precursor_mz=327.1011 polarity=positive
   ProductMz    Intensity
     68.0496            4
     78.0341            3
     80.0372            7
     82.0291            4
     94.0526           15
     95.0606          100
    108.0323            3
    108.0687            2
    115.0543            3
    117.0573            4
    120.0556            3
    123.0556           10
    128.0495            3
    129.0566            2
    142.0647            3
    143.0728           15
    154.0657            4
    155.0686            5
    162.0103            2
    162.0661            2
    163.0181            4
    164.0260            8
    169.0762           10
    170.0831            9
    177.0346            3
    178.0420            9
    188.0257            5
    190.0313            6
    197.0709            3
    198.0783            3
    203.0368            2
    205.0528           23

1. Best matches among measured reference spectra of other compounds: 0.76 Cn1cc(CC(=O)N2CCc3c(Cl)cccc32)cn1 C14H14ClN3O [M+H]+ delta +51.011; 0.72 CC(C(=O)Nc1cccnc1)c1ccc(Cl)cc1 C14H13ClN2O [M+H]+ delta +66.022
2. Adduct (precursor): [M+H]+
3. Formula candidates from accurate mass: C17H15ClN4O (+1.2 ppm), C17H14F4O2 (+2.5 ppm), C10H11F5N6O (+7.3 ppm); 80 CHNOPSFCl formulas within 10 ppm
4. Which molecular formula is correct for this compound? C17H15ClN4O
5. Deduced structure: c1c(C(=O)N2CCn3c(cc4cc(Cl)ccc43)C2)cnnc1C
6. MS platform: Bruker timsTOF Pro 2
7. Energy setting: 60 eV
8. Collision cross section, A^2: 184.4
